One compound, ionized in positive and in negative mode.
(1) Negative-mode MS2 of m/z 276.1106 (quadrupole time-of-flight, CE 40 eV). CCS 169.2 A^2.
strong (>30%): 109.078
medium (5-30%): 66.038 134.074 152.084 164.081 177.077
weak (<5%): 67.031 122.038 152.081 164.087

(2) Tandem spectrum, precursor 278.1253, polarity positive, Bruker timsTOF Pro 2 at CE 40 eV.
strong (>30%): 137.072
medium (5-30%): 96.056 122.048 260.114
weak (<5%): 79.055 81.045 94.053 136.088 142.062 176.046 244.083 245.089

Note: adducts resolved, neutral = 277.1179 from 276.1106 as [M-H]-; 277.1180 from 278.1253 as [M+H]+.
1. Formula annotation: C12H15N5O3
2. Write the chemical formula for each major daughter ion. from the [M+H]+ precursor, 260.114 C12H14N5O2+; 137.072 C7H9N2O+; 96.056 C4H6N3+; 94.053 C5H6N2+
3. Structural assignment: CC(C)c1cc(C(=O)Nc2ccn(CC(=O)O)n2)n[nH]1
4. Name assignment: 2-{3-[5-(propan-2-yl)-1H-pyrazole-3-amido]-1H-pyrazol-1-yl}acetic acid
